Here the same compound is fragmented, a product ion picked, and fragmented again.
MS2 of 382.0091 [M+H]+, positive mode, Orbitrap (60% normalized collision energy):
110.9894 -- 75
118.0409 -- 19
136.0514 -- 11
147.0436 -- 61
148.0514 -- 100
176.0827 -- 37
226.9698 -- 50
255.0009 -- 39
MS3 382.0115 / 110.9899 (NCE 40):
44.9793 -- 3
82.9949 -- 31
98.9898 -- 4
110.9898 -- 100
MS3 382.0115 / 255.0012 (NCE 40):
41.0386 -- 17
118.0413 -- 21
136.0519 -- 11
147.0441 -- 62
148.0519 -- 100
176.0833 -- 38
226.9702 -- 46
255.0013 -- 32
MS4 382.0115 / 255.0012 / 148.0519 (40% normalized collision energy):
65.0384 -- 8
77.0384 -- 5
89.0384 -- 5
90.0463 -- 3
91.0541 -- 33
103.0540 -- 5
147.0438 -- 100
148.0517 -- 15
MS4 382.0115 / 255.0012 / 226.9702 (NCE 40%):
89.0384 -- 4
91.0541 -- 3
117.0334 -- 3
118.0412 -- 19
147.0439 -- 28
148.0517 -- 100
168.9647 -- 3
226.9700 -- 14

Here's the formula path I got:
C16H17BrNO3S+, minus C11H14BrNO2 gives C5H3OS+
C16H17BrNO3S+, minus C5H5NOS gives C11H12BrO2+, minus C2H4Br gives C9H8O2+
C16H17BrNO3S+, minus C5H5NOS gives C11H12BrO2+, minus C2H4 gives C9H8BrO2+
Formula: C16H16BrNO3S. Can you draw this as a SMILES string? CC(NC(=O)c1cccs1)c1cc2c(cc1Br)OCCCO2.
